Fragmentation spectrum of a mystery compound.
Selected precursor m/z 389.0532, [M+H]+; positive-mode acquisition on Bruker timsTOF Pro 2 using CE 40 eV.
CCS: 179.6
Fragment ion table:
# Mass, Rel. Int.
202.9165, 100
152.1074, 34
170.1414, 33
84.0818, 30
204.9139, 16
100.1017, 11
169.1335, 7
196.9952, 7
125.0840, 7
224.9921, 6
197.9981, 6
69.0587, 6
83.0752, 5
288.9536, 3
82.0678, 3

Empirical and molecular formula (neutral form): C15H21BrN2O3S
Best-matching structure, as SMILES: CC(C)(C(=O)N1CCCC(N)C1)S(=O)(=O)c1ccc(Br)cc1
